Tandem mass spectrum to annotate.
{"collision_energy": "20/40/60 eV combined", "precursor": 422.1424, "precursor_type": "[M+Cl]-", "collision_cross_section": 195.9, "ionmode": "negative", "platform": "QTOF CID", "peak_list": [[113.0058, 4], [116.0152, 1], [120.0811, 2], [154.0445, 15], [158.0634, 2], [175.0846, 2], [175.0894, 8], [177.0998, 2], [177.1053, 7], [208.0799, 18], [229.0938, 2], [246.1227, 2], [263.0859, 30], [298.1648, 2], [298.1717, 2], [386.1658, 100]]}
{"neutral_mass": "387.1729", "precursor_ion": "C19H25ClN5O2S-", "fragments": "386.1658 C19H24N5O2S-, 263.0859 C13H15N2O2S-, 154.0445 C6H8N3S-", "neutral_losses": "ClH (hydrogen chloride) to 386.1658", "formula": "C19H25N5O2S", "rdbe": "10", "groups": "amide; thioether; benzene ring", "smiles": "C=CCn1c(C)nnc1SC(C)C(=O)NCC(=O)Nc1c(C)cccc1C"}
